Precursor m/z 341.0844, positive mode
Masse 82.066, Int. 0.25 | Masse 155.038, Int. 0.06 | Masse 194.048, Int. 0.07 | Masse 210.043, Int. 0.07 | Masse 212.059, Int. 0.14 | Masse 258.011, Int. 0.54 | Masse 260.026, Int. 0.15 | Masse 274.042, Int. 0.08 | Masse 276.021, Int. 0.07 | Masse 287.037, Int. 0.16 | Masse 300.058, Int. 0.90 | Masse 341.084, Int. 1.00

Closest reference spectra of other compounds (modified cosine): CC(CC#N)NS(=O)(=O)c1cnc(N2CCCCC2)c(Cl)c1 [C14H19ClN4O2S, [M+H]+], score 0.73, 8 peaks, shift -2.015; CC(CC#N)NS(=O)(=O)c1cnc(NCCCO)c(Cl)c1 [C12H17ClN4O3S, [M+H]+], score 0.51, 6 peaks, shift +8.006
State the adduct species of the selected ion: [M+H]+
Formulas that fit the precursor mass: C7H16F4N6OS2 (+2.4 ppm), C14H17ClN4O2S (+3.1 ppm), C21H18Cl2 (-4.2 ppm), C16H20O4S2 (-9.3 ppm); 103 CHNOPSFCl formulas within 10 ppm
Which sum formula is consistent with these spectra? C14H17ClN4O2S
Seeing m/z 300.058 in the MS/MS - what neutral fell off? C2H3N
Substructure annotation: nitrile; sulfonamide; pyridine; aryl chloride
SMILES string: CC(CC#N)NS(=O)(=O)c1cnc(N2CC=CCC2)c(Cl)c1
Instrument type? Bruker timsTOF Pro 2
CE: 20 eV
Collision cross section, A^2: 179.3
